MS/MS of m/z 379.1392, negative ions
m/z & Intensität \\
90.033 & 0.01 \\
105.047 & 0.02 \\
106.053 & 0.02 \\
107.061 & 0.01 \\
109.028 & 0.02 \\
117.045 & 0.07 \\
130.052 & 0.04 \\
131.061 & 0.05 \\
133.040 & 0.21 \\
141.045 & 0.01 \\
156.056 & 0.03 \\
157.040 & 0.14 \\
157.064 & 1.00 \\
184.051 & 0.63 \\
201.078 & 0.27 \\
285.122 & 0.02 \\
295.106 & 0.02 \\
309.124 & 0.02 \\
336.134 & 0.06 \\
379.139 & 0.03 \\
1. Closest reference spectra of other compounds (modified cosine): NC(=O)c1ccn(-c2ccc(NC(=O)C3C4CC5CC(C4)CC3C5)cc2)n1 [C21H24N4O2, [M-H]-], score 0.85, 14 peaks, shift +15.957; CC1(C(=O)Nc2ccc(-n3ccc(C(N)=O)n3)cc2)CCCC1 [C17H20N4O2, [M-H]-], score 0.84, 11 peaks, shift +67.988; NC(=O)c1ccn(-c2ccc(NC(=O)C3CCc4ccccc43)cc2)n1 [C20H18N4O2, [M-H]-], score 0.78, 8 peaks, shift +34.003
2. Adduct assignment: [M-H]-
3. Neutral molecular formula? C18H19F3N4O2
4. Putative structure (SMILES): NC(=O)c1ccn(-c2ccc(NC(=O)C3CCC(C(F)(F)F)CC3)cc2)n1
5. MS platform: Bruker timsTOF Pro 2
6. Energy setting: 60 eV
7. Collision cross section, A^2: 195.9
